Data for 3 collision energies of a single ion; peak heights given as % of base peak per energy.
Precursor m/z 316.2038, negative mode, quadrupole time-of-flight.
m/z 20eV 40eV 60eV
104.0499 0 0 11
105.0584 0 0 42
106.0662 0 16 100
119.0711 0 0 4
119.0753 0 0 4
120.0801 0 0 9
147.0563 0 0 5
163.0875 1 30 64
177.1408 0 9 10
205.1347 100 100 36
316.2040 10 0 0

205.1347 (C12H17N2O-) rules the low-energy spectrum, and 106.0662 (C7H8N-) rules the high-energy one.
adduct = [M-H]-
formula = C18H27N3O2
name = 5-[(cyclopentylcarbamoyl)amino]-N,2-dimethyl-N-(propan-2-yl)benzamide
smiles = c1(C(=O)N(C)C(C)C)cc(NC(=O)NC2CCCC2)ccc1C
